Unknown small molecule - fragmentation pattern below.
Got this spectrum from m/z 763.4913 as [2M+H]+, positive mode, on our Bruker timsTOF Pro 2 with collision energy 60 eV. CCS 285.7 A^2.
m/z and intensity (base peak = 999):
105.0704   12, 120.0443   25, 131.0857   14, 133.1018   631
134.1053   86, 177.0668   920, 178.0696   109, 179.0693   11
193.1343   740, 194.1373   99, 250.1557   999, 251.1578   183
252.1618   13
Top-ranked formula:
C23H31N3O2
Identify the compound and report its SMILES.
O=C(CNC(C)c1cc(C)ccc1C)Nc1cccc(C(=O)N(CC)CC)c1
